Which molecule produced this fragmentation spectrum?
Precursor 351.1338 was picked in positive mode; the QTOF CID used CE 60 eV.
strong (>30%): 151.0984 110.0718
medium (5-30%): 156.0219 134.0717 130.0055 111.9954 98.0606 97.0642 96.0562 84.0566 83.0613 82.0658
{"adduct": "[M+H]+", "formula": "C15H19ClN6O2", "name": "N-{2-[(5-chloropyridin-2-yl)oxy]ethyl}-3,7-dimethyl-5H,6H,7H,8H-[1,2,4]triazolo[4,3-a]pyrazine-6-carboxamide", "smiles": "Cc1nnc2n1CC(C(=O)NCCOc1ccc(Cl)cn1)N(C)C2"}
